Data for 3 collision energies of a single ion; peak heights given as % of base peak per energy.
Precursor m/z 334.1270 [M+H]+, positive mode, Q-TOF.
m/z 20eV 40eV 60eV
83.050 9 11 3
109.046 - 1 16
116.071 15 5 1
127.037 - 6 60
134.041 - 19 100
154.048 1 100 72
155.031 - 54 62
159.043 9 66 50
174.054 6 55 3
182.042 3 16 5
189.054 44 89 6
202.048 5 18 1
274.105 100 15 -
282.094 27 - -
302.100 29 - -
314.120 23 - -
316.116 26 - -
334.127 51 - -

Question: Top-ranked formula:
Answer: C15H18F3NO4
Question: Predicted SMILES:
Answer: COC(C(=O)NC1CCOCC1O)c1ccccc1C(F)(F)F
